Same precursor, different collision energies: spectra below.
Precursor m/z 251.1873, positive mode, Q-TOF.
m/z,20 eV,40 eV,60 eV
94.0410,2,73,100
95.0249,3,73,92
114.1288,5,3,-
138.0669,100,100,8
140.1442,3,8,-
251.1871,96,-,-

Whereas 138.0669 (C6H8N3O+) is the most intense fragment under gentle conditions, 94.0410 (C4H4N3+) prevails under harsh ones.
Which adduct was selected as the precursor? [M+H]+. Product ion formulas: 138.0669 C6H8N3O+, 95.0249 C4H3N2O+, 94.0410 C4H4N3+. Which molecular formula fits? C13H22N4O. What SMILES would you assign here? CC1CC(C)CN(CCNC(=O)c2cc[nH]n2)C1.
